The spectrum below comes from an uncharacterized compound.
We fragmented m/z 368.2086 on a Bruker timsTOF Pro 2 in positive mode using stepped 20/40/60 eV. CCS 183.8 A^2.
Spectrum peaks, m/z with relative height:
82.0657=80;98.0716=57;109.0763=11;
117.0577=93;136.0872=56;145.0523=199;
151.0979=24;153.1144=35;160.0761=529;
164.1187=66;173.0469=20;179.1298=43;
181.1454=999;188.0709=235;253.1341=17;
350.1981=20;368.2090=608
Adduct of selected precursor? [M+H]+. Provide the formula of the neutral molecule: C20H25N5O2. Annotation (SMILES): CCn1cnnc1C1CCN(C(=O)Cc2c[nH]c3ccc(OC)cc23)CC1. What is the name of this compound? 1-[4-(4-ethyl-4H-1,2,4-triazol-3-yl)piperidin-1-yl]-2-(5-methoxy-1H-indol-3-yl)ethan-1-one.
